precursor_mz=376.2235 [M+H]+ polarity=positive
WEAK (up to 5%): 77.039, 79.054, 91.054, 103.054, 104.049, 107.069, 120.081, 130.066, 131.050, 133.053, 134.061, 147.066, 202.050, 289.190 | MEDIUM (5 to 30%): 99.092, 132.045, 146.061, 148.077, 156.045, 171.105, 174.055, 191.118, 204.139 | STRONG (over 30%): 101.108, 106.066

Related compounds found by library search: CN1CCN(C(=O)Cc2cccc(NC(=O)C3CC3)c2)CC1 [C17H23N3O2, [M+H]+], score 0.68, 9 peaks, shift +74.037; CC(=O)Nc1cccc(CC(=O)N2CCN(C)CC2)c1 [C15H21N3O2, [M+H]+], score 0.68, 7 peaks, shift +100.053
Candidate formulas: C20H29N3O4 (+1.1 ppm), C14H31F2N3O6 (-5.0 ppm), C13H29ClF3N7 (+9.9 ppm); 41 CHNOPSFCl formulas within 10 ppm
Candidate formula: C20H29N3O4
Elemental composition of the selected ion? C20H30N3O4+
Which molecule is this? 3,3-dimethyl-2-({3-[2-(4-methylpiperazin-1-yl)-2-oxoethyl]phenyl}carbamoyl)butanoic acid
Inferred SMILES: CN1CCN(C(=O)Cc2cccc(NC(=O)C(C(=O)O)C(C)(C)C)c2)CC1
Instrument: Bruker timsTOF Pro 2
Energy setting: 60 eV
Collision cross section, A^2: 187.5
